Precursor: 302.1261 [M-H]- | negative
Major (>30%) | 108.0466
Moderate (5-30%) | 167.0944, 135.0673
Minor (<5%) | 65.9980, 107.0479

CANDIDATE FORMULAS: C14H17N5O3 (+0.8 ppm), C7H23ClN7O2P (-1.9 ppm), C9H23F2N5S2 (-9.6 ppm); 29 CHNOPSFCl formulas within 10 ppm
FORMULA: C14H17N5O3
FRAGMENTS: 167.0944 C7H11N4O-; 135.0673 C6H7N4-; 108.0466 C6H6NO-
SMILES: COC1CN(C(=O)c2cc(C3CC3)on2)CC1c1c[nH]nn1
INSTRUMENT: Bruker timsTOF Pro 2
COLLISION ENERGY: 40 eV
CCS: 170.7
